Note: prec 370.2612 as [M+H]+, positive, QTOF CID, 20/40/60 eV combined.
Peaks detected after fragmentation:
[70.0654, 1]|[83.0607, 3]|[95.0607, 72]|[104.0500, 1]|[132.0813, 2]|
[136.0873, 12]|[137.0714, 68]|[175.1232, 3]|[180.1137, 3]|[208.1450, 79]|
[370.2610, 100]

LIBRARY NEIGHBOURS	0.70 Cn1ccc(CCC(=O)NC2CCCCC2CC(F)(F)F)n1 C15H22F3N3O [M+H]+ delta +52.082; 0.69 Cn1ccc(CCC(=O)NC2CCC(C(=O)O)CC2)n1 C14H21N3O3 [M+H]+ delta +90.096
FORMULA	C21H31N5O
PRECURSOR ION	C21H32N5O+
FRAGMENTS	208.1450 C11H18N3O+, 137.0714 C7H9N2O+, 95.0607 C5H7N2+
SMILES	CC(CCN1CCN(c2ccccc2)CC1)NC(=O)CCc1cnn(C)c1
NAME	3-(1-methyl-1H-pyrazol-4-yl)-N-[4-(4-phenylpiperazin-1-yl)butan-2-yl]propanamide
